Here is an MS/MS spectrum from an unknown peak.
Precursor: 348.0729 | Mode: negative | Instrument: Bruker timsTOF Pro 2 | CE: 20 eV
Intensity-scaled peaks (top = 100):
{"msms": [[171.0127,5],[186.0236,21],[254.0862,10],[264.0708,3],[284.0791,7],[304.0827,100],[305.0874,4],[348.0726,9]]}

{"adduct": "[M-H]-", "formula": "C14H17F2NO5S", "smiles": "COc1cc(S(=O)(=O)NCC2C(C)(C)C2(F)F)ccc1C(=O)O"}
